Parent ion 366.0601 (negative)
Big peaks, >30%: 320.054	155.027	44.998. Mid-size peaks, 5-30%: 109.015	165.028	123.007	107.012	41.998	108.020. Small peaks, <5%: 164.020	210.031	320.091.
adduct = [M+HCOO]-
formula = C13H12ClN5O3
neutral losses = CH2O2 (formic acid from the adduct) to 320.054
smiles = Cc1cc(OCc2nc(-c3nonc3N)no2)cc(C)c1Cl
instrument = Orbitrap ID-X
collision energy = NCE 15/20/60 merged
